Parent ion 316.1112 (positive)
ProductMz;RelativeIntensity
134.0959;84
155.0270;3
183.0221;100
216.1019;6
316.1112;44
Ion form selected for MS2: [M+H]+
Formula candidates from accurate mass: C16H17N3O2S (-0.7 ppm), C8H19ClFN7OS (-1.6 ppm), C11H20F2NO5P (-2.5 ppm), C9H17N9S2 (-2.9 ppm), C9H20ClFN5O2P (+3.8 ppm); 24 CHNOPSFCl formulas within 5 ppm
Molecular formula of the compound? C16H17N3O2S
Report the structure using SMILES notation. Cc1ccc(N2CC(C(=O)Nc3nccs3)CC2=O)c(C)c1
MS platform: Orbitrap ID-X
CE: 20% (normalized)
